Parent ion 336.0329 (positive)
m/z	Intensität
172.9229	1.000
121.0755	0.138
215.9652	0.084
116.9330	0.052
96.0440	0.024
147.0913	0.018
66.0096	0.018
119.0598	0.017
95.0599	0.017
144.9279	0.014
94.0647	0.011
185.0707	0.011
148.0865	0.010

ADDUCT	[M+H]+
FORMULA	C14H14BrN3O2
SMILES	O=C(c1ccc(Br)o1)N1CCN(c2ccccn2)CC1
INSTRUMENT	Orbitrap ID-X
COLLISION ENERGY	NCE 60%
